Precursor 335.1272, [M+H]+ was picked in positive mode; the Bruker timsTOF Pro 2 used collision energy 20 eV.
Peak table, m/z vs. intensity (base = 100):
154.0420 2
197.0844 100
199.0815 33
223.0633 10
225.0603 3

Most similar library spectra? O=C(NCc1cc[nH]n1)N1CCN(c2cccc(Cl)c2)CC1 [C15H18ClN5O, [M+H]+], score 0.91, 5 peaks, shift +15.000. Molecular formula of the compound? C16H19ClN4O2. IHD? 9. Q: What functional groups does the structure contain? aniline nitrogen; urea; benzene ring; piperazine; aryl chloride. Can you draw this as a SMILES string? Cc1cc(CNC(=O)N2CCN(c3ccccc3Cl)CC2)on1. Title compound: 4-(2-chlorophenyl)-N-[(3-methyl-1,2-oxazol-5-yl)methyl]piperazine-1-carboxamide.
